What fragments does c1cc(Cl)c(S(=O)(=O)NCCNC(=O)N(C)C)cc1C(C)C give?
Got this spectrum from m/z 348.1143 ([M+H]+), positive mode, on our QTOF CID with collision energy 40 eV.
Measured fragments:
strong (>30%): 72.0451 [C3H6NO+] 115.0548 [C9H7+] 115.0873 [C5H11N2O+] 117.0704 [C9H9+] 125.0156 [C7H6Cl+] 153.0474 181.0534
medium (5-30%): 118.0783 [C9H10+]
Ion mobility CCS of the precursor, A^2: 181.8
